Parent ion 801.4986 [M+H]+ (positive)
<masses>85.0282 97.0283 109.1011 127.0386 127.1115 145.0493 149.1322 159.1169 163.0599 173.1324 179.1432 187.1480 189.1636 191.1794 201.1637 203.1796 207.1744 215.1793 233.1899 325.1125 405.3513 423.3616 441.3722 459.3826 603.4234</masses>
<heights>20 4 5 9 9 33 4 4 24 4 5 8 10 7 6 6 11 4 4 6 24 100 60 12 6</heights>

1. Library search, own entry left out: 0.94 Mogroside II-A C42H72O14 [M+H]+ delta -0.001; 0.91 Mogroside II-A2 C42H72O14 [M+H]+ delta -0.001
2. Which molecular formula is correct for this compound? C42H72O14
3. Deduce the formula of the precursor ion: C42H73O14+
4. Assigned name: Mogroside IIA1
5. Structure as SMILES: CC(CCC(OC1OC(COC2OC(CO)C(O)C(O)C2O)C(O)C(O)C1O)C(C)(C)O)C1CCC2(C)C3CC=C4C(CCC(O)C4(C)C)C3(C)C(O)CC12C
6. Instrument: Orbitrap ID-X
7. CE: 20% (normalized)
